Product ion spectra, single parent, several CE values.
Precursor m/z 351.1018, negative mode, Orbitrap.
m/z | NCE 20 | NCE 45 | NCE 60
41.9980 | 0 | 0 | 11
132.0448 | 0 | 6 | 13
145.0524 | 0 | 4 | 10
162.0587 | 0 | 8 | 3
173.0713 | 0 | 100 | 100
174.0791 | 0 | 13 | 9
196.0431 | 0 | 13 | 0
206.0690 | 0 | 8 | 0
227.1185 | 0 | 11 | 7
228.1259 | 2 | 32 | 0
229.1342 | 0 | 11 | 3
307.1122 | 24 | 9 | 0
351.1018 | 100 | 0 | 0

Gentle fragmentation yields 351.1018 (C16H19N2O5S-) as the main ion, while stronger fragmentation makes 173.0713 (C10H9N2O-) the main ion.
What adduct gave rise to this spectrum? [M-H]-
Determine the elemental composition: C16H20N2O5S
SMILES: CS(=O)(=O)N1CCc2cc(C(=O)N3CCCC(C(=O)O)C3)ccc21
